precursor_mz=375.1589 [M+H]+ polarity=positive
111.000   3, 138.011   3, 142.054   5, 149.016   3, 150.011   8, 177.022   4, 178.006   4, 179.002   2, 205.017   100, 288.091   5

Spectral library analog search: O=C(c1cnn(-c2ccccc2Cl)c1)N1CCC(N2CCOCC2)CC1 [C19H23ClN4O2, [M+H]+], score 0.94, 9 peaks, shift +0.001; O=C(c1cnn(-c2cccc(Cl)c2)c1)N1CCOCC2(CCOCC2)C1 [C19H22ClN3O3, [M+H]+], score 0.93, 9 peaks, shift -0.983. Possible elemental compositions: C15H24FN4O4P (-0.8 ppm), C19H23ClN4O2 (+1.8 ppm), C16H27ClN4O2S (-7.2 ppm), C9H18F4N10O2 (-9.1 ppm); 102 CHNOPSFCl formulas within 10 ppm. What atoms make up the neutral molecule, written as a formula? C19H23ClN4O2. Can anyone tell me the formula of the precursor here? C19H24ClN4O2+. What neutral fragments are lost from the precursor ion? C4H9NO (morpholine) to 288.091. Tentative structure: O=C(c1cnn(-c2cccc(Cl)c2)c1)N1CCCC1CN1CCOCC1. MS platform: Bruker timsTOF Pro 2. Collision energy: 60 eV. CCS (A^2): 195.9.
